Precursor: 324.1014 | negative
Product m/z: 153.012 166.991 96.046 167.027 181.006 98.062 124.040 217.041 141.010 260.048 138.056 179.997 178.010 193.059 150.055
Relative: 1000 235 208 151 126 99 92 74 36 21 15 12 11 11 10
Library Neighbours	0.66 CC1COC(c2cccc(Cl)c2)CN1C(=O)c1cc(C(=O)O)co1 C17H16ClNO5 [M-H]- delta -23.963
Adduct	[M-H]-
Candidate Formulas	C16H20ClNO4 (+1.8 ppm), C9H14F3N7O3 (-7.2 ppm), C11H18ClF2N5O2 (-9.3 ppm); 55 CHNOPSFCl formulas within 10 ppm
Formula	C16H20ClNO4
Groups	amide, alcohol, benzene ring, aryl chloride
Smiles	c1cc2c(cc1Cl)C(C(=O)NCC1(O)CC(OCC)C1)CO2
Instrument	Bruker timsTOF Pro 2
Collision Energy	40 eV
Ccs	179.2
